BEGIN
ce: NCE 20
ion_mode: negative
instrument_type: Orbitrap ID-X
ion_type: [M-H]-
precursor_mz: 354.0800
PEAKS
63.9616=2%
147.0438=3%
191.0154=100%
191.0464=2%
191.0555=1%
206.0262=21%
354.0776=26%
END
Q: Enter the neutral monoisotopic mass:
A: 355.0878
Q: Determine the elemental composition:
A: C19H17NO4S
Q: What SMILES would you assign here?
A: O=C(O)C(Cc1ccccc1)NS(=O)(=O)c1ccc2ccccc2c1
